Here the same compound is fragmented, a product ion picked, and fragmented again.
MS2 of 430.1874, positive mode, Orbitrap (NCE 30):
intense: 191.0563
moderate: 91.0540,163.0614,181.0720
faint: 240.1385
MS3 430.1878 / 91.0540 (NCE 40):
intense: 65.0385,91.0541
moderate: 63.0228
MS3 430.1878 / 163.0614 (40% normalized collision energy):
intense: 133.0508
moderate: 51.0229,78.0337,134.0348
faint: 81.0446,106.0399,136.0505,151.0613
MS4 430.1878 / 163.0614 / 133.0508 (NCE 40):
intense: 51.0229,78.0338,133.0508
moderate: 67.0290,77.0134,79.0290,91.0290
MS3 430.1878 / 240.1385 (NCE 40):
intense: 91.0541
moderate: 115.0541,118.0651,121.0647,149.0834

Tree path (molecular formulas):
C24H24N5O3+, minus C17H17N5O3 gives C7H7+
C24H24N5O3+, minus C17H17NO2 gives C7H7N4O+, minus CH2O gives C6H5N4+
C24H24N5O3+, minus C8H6N4O2 gives C16H18NO+
ADDUCT	[M+H-H2O]+
FORMULA	C24H25N5O4
SMILES	COc1cccc(C(O)CN(Cc2ccccc2)C(=O)Cn2cnc3c(cnn3C)c2=O)c1
